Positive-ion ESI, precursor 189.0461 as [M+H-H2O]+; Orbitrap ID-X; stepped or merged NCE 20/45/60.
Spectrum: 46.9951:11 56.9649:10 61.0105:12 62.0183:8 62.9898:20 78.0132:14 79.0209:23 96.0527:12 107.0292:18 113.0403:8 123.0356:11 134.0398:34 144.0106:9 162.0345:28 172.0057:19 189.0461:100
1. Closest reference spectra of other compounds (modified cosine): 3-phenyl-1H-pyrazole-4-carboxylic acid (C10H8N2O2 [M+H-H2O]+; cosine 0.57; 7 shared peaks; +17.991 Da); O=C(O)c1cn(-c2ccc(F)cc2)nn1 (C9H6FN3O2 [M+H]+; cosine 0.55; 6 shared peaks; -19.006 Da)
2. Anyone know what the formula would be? C10H7FN2O2
3. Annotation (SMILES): O=C(O)c1cn[nH]c1-c1ccc(F)cc1
4. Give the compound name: 3-(4-fluorophenyl)-1H-pyrazole-4-carboxylic acid
